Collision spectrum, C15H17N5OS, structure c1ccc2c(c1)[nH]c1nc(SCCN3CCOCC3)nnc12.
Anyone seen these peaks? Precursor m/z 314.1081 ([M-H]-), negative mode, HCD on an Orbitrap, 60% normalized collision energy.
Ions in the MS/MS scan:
# +++ (>30%)
142.0412, 172.0103, 201.0243
# ++ (5-30%)
41.0143, 57.9755, 167.0365, 169.0522, 227.0402
# + (<5%)
66.0096, 70.9834, 141.0461
